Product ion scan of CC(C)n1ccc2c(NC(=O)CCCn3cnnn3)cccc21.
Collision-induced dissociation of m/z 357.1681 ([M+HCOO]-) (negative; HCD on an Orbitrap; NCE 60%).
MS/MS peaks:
Intense [30-100%] | 69.020 [CHN4-]
Moderate [5-30%] | 44.998 130.053 173.107
Faint [0-5%] | 41.014 42.009 109.040
